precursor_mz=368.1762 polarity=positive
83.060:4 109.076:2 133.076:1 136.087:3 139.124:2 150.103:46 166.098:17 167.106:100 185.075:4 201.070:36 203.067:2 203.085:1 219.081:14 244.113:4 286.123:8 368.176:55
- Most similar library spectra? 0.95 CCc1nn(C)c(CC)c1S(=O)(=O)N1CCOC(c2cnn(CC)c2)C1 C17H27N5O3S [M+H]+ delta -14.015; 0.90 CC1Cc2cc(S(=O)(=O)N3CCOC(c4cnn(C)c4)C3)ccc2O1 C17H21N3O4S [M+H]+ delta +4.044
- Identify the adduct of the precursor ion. [M+H]+
- Which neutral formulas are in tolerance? C16H25N5O3S (+3.0 ppm), C14H22FN9S (-3.7 ppm), C9H19F6N9 (+5.9 ppm), C17H26N3O4P (+7.7 ppm), C21H25N3OS (-7.9 ppm); 56 CHNOPSFCl formulas within 10 ppm
- What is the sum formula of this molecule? C16H25N5O3S
- Peak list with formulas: 286.123 C12H20N3O3S+; 244.113 C10H18N3O2S+; 185.075 C8H13N2OS+; 166.098 C8H12N3O+; 150.103 C8H12N3+
- Putative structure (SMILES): C1COC(c2cnn(C)c2)CN1S(=O)(=O)c1c(CC)nn(C)c1CC
- Which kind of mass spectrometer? Bruker timsTOF Pro 2
- CE: 20 eV
- CCS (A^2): 187.7
